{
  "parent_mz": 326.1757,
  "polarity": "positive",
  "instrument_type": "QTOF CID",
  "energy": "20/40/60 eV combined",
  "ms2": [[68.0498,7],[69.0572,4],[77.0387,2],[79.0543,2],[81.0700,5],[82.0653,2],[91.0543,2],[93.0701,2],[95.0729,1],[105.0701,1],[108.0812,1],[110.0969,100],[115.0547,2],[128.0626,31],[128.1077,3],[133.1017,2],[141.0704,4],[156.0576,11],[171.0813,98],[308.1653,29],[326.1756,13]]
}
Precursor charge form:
[M+H]+
Annotate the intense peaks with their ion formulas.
308.1653 C20H22NO2+; 171.0813 C12H11O+; 156.0576 C11H8O+; 128.0626 C10H8+; 110.0969 C7H12N+
Fragment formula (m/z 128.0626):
C10H8+
Formula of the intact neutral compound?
C20H23NO3
Deduced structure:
COc1ccc2cccc(CC(=O)N3CCC(O)(C4CC4)C3)c2c1
Name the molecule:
1-(3-cyclopropyl-3-hydroxypyrrolidin-1-yl)-2-(7-methoxynaphthalen-1-yl)ethan-1-one
